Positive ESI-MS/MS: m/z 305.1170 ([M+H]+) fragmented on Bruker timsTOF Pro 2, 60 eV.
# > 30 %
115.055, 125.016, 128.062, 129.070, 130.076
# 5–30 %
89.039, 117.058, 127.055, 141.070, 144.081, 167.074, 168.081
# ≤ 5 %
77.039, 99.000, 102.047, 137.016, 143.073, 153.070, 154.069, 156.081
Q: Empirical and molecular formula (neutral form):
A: C15H17ClN4O
Q: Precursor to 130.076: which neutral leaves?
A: C5H8ClN4O
Q: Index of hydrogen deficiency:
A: 9
Q: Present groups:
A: amide; benzene ring; pyrrolidine; aryl chloride
Q: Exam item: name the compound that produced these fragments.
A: 5-[2-(2-chlorophenyl)pyrrolidine-1-carbonyl]-1-ethyl-1H-1,2,3-triazole
Q: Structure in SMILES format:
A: CCn1nncc1C(=O)N1CCCC1c1ccccc1Cl
